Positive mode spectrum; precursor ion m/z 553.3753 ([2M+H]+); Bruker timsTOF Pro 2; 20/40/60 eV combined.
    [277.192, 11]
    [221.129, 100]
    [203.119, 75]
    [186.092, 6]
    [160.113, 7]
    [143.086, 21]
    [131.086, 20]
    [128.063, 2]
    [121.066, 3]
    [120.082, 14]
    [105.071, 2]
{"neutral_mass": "276.1838", "formula": "C16H24N2O2", "precursor_ion": "C32H49N4O4+", "rdbe": "6", "smiles": "C=CCNC(=O)NCc1cccc(COC(C)(C)C)c1", "name": "1-({3-[(tert-butoxy)methyl]phenyl}methyl)-3-(prop-2-en-1-yl)urea"}
